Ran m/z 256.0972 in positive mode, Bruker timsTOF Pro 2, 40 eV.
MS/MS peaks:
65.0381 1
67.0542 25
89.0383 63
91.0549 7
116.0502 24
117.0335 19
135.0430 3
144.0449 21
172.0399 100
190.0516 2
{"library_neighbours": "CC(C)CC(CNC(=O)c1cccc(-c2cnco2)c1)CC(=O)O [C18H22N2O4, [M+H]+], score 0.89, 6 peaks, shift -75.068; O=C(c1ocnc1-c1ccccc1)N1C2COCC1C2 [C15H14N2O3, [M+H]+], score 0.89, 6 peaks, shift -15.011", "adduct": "[M+H-CH3OH]+", "formula": "C16H17NO4", "precursor_ion": "C15H14NO3+", "smiles": "COC1CCCC1OC(=O)c1ccc(-c2cnco2)cc1"}
